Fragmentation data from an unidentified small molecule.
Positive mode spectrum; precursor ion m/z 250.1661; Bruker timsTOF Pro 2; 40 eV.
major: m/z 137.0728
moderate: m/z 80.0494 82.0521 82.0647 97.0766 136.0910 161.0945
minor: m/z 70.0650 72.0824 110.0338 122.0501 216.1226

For [M+H]+ the neutral molecule weighs 250.1661 - 1.0073 = 249.1588.
6 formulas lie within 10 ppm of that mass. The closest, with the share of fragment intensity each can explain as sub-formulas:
C12H19N5O -0.5 ppm, 93%
C9H20FN5O2 -5.1 ppm, 31%
C10H24N3O2P -7.2 ppm, 31%
C11H24ClN3O -7.9 ppm, 8%
The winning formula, C12H19N5O, shows a -0.5 ppm deviation and RDBE 6.
Assign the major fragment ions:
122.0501 C6H6N2O+, loss of C6H14N3
97.0766 C5H9N2+, loss of C7H11N3O
80.0494 C5H6N+, loss of C7H14N4O
72.0824 C4H10N+, loss of C8H10N4O
70.0650 C4H8N+, loss of C8H12N4O
Cleaved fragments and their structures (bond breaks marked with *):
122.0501 *c1nc(C(*)C(C)C)no1
72.0824 *C(N)C(C)C
70.0650 *C(N)C(C)C
Result: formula C12H19N5O, SMILES CC(C)c1cc(-c2nc(C(N)C(C)C)no2)n[nH]1
